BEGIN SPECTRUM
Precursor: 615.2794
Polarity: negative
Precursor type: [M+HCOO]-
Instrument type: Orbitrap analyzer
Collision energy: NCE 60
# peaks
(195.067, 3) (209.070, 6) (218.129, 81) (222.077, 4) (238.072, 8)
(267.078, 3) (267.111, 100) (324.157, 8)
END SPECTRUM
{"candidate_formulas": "C29H34N10O3 (-0.6 ppm), C20H40ClFN10O6 (+1.2 ppm), C20H41F2N10O3PS (+3.9 ppm), C36H43ClN2S (-4.1 ppm); 191 CHNOPSFCl formulas within 5 ppm", "formula": "C29H34N10O3", "precursor_ion": "C30H35N10O5-", "fragments": "267.111 C12H11N8-", "class": "Benzenoids > Benzene and substituted derivatives > N-phenylureas", "smiles": "CCn1nnc2c(N3CCOCC3)nc(-c3ccc(NC(=O)Nc4ccc(C(=O)N5CCN(C)CC5)cc4)cc3)nc21"}
